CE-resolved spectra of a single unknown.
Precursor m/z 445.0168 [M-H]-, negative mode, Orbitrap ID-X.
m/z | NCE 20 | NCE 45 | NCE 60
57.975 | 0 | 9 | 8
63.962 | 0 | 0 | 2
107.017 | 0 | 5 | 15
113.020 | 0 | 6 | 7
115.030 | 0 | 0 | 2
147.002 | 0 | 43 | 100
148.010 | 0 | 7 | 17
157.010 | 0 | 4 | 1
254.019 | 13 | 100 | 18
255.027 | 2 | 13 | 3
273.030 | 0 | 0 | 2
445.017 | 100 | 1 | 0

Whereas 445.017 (C17H15F2N2O4S3-) is the most intense fragment under gentle conditions, 147.002 (C7H3N2S-) prevails under harsh ones.
1. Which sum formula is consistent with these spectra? C17H16F2N2O4S3
2. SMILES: CCCS(=O)(=O)c1nc2ccc(NS(=O)(=O)Cc3cc(F)cc(F)c3)cc2s1
3. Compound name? 1-(3,5-DIFLUOROPHENYL)-N-[2-(PROPANE-1-SULFONYL)-1,3-BENZOTHIAZOL-6-YL]METHANESULFONAMIDE
